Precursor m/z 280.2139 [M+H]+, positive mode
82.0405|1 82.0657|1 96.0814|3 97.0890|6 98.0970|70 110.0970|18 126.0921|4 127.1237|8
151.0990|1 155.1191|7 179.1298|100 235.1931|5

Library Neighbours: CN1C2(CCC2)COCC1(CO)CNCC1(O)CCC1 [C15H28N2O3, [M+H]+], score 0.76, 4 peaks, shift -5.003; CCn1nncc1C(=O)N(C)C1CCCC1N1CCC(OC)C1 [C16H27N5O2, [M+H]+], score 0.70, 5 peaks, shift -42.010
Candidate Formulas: C11H26FN5O2 (-1.5 ppm), C14H25N5O (+2.6 ppm), C12H30N3O2P (-3.4 ppm), C13H30ClN3O (-4.0 ppm); 6 CHNOPSFCl formulas within 10 ppm
Formula: C14H25N5O
Precursor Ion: C14H26N5O+
Smiles: CC1(C(N)=O)CCCCN1Cc1ncnn1C(C)(C)C
Instrument: Bruker timsTOF Pro 2
Collision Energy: 40 eV
Ccs: 166.2
